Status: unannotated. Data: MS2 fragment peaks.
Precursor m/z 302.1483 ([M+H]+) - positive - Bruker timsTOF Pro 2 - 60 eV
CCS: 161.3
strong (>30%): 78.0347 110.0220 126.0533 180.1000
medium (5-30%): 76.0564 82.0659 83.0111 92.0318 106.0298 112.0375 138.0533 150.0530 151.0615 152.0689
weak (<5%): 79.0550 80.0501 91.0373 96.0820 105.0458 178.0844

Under [M+H]+, neutral M equals 302.1483 - 1.0073 = 301.1410 Da.
Within 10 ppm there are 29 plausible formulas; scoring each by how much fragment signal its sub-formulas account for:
C9H16FN9O2 -0.3 ppm, 93%
C14H18F3N3O +2.7 ppm, 100%
C12H15N9O +3.5 ppm, 91%
The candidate C14H18F3N3O wins on explained fragment intensity; error +2.7 ppm, RDBE 6.
Working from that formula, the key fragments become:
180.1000 C8H13F3N+, loss of C6H6N2O
152.0689 C6H9F3N+, loss of C8H10N2O
126.0533 C4H7F3N+, loss of C10H12N2O
112.0375 C3H5F3N+, loss of C11H14N2O
110.0220 C3H3F3N+, loss of C11H16N2O
Cleavage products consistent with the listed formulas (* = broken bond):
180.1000 *CC1CCN(CC(F)(F)F)CC1
152.0689 *CCN(CC*)CC(F)(F)F
ID: O=C(NCC1CCN(CC(F)(F)F)CC1)c1ccccn1  FORMULA: C14H18F3N3O
